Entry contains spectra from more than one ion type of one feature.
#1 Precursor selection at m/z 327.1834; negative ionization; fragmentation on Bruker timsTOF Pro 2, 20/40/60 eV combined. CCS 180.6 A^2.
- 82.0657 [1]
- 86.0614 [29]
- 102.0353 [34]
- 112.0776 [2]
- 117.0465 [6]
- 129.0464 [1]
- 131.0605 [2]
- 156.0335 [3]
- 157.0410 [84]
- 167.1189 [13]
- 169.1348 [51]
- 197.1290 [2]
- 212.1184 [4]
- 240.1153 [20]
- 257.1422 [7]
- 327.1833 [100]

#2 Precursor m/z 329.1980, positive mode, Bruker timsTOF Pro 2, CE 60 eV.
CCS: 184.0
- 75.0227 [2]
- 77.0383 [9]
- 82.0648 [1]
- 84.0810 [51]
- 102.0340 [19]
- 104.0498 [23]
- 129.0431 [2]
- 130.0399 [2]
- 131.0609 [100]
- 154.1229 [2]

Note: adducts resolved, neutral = 328.1907 from 327.1834 as [M-H]-, 328.1907 from 329.1980 as [M+H]+.
What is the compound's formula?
C18H24N4O2
Which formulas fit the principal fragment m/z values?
from the [M+H]+ precursor, 131.0609 C8H7N2+, 104.0498 C7H6N+, 102.0340 C7H4N+, 84.0810 C5H10N+, 77.0383 C6H5+
Give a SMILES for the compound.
CC(C)C(=O)NC1CCCN(C(=O)CNc2ccc(C#N)cc2)C1
